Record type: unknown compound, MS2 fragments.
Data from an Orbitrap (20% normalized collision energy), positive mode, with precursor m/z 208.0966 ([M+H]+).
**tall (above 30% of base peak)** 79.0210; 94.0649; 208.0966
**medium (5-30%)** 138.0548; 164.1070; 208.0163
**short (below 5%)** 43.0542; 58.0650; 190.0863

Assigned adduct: [M+H]+. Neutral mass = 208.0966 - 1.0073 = 207.0893 Da.
Entry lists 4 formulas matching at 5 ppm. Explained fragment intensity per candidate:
C9H15F2NS 0.0 ppm, 41%
C11H13NO3 -1.1 ppm, 68%
C6H14ClN5O +3.1 ppm, 6%
Fragment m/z 138.0548 (C7H8NO2+) is derivable from C11H13NO3 only; C9H15F2NS lacks the atoms for it.
Best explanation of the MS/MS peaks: C11H13NO3 (-1.1 ppm, RDBE 6).
The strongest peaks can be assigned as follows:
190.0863 C11H12NO2+, loss of water (H2O)
164.1070 C10H14NO+, loss of carbon dioxide (CO2)
138.0548 C7H8NO2+, loss of C4H6O
94.0649 C6H8N+, loss of C5H6O3
58.0650 C3H8N+, loss of C8H6O3
43.0542 C3H7+, loss of C8H7NO3
Explained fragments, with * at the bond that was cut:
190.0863 *C(=O)c1ccc(NC(=O)C(C)C)cc1
164.1070 *c1ccc(NC(=O)C(C)C)cc1
138.0548 *Nc1ccc(C(=O)O)cc1
94.0649 *Nc1ccc(*)cc1
Conclusion: 4-(isobutyrylamino)benzoic acid, C11H13NO3, CC(C)C(=O)Nc1ccc(C(=O)O)cc1.
